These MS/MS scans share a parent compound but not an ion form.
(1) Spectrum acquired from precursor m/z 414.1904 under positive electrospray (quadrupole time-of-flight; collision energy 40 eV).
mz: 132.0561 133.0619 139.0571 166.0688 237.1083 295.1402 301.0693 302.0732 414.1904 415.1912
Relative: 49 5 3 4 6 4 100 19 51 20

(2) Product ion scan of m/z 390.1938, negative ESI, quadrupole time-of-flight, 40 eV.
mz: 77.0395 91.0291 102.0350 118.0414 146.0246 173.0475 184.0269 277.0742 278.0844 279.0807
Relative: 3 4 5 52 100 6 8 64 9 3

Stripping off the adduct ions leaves 391.2012 from 414.1904 as [M+Na]+; 391.2011 from 390.1938 as [M-H]-.
1. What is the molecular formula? C22H25N5O2
2. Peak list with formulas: from the [M+Na]+ precursor, 301.0693 C15H10N4NaO2+; 295.1402 C16H20N2NaO2+; 132.0561 C7H6N3+
3. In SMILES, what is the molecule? CN(C(=O)c1ccccc1C(=O)NCc1nnc2ccccn12)C1CCCCC1
